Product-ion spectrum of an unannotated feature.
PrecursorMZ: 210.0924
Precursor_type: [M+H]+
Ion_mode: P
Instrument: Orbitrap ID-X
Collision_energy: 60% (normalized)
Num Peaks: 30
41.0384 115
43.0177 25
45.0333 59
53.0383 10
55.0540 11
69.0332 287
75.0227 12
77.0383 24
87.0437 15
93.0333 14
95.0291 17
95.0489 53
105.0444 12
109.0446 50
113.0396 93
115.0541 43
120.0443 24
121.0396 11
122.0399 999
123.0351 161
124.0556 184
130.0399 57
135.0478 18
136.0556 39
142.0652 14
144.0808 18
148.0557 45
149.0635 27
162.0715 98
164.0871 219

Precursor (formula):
C11H13FNO2+
Neutral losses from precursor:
CH2O2 (formic acid (or H2O + CO)) to 164.0871, C4H8O2 (C4H8O2) to 122.0399
Top-ranked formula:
C11H12FNO2
What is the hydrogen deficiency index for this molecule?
6
Which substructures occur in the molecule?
carboxylic acid; aniline nitrogen; benzene ring; pyrrolidine; aryl fluoride
Structure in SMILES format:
O=C(O)C1CCN(c2ccccc2F)C1
Which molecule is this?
1-(2-fluorophenyl)pyrrolidine-3-carboxylic acid
